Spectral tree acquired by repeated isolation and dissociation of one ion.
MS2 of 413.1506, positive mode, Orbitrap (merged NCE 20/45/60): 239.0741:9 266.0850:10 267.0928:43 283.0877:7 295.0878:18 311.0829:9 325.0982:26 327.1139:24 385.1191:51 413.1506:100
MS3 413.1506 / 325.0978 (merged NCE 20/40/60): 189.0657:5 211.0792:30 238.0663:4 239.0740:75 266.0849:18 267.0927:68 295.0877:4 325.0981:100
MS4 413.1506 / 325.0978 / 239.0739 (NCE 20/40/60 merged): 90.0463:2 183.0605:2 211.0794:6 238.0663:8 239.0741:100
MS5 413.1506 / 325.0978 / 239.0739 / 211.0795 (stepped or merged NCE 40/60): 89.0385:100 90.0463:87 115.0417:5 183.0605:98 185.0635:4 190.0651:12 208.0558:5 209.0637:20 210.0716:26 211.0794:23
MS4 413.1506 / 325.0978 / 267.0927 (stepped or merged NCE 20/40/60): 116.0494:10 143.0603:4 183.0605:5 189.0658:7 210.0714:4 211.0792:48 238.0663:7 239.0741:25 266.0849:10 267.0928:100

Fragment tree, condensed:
C22H22FN2O5+, minus C4H8O2 gives C18H14FN2O3+, minus C3H4NO2 gives C15H10FNO+, minus CO gives C14H10FN+
C22H22FN2O5+, minus C4H8O2 gives C18H14FN2O3+, minus C2H2O2 gives C16H12FN2O+
1. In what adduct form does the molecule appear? [M+H]+
2. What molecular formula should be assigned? C22H21FN2O5
3. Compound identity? ETHYL 2-{[2-(4-FLUOROPHENYL)-6-(2-METHOXYACETAMIDO)QUINOLIN-4-YL]OXY}ACETATE
4. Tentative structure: CCOC(=O)COc1cc(-c2ccc(F)cc2)nc2ccc(NC(=O)COC)cc12
